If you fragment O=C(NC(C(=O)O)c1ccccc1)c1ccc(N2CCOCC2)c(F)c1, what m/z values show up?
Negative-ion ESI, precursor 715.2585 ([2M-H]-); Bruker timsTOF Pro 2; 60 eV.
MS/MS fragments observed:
m_z: [104.0515,132.0454,160.0766,180.0835,313.1354]
abundance: [10,3,3,36,100]
ion: [null,"C8H6NO-","C10H10NO-","C10H11FNO-","C18H18FN2O2-"]
